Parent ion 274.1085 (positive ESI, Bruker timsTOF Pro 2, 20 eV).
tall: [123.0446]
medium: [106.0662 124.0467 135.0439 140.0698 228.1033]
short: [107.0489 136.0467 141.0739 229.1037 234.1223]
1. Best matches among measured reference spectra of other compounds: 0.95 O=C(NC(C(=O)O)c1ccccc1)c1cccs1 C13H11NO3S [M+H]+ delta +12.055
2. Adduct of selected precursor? [M+H]+
3. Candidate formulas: C8H21ClN3O3P (+1.2 ppm), C7H17ClFN5O3 (+3.0 ppm), C15H15NO4 (+4.1 ppm), C15H16ClN3 (-7.5 ppm); 24 CHNOPSFCl formulas within 10 ppm
4. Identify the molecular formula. C15H15NO4
5. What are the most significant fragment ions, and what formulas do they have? 228.1033 C14H14NO2+; 123.0446 C7H7O2+; 106.0662 C7H8N+
6. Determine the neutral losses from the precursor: CH2O2 (formic acid (or H2O + CO)) to 228.1033
7. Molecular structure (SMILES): CCc1ccc(C(=O)NC(C(=O)O)c2ccccc2)o1
